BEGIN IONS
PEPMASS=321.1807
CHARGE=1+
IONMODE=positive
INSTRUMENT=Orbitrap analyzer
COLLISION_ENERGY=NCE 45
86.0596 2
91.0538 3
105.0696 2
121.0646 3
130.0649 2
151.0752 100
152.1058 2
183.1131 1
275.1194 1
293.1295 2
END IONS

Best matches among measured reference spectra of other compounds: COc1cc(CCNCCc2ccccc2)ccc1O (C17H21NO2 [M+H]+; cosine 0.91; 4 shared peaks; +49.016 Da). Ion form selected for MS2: [M+H]+. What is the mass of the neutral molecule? 320.1736. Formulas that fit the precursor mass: C15H26F2N2OS (+0.1 ppm), C17H24N2O4 (-0.6 ppm), C18H25FN2S (+3.7 ppm), C10H21F5N6 (-4.3 ppm), C17H27ClF2O (+4.9 ppm); 14 CHNOPSFCl formulas within 5 ppm. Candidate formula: C17H24N2O4. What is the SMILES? CCOc1ccc(NC(=O)CC(C(=O)O)N2CCCCC2)cc1.
